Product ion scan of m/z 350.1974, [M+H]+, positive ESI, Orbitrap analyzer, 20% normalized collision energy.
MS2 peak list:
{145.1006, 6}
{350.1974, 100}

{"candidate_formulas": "C20H23N5O (-0.4 ppm), C14H28ClF4N3 (-1.9 ppm), C17H32FNOS2 (-2.3 ppm), C9H26ClF2N9O (-4.5 ppm); 14 CHNOPSFCl formulas within 5 ppm", "formula": "C20H23N5O", "precursor_ion": "C20H24N5O+", "fragments": "145.1006 C11H13+", "groups": "amide, benzene ring, pyrrolidine, pyrimidine", "smiles": "Cc1cc(C)n2nc(CC(=O)N3CCCC3c3ccccc3C)nc2n1"}
